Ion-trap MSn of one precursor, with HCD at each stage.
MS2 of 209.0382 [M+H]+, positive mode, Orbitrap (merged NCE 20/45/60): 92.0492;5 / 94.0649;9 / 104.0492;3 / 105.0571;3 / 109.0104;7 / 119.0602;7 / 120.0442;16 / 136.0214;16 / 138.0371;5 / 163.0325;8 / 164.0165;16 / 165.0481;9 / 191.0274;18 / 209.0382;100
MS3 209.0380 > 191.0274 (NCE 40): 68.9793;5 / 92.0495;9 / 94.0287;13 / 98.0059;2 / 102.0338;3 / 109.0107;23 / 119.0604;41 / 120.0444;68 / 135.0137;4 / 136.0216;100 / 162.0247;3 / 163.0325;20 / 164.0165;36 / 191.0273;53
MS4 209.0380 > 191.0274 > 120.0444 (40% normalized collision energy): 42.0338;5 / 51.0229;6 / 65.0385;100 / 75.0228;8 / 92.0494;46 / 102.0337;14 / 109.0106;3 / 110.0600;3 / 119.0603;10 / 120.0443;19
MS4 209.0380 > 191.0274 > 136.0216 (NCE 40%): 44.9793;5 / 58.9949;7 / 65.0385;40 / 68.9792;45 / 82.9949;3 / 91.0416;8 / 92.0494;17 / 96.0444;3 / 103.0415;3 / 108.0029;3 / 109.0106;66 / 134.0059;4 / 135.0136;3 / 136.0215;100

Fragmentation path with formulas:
C9H9N2O2S+ -(H2O)-> C9H7N2OS+ -(C2HNO)-> C7H6NS+
Predicted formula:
C9H8N2O2S
What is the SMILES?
Cc1ncsc1-c1c[nH]cc1C(=O)O
Any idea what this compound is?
4-(4-methyl-1,3-thiazol-5-yl)-1H-pyrrole-3-carboxylic acid
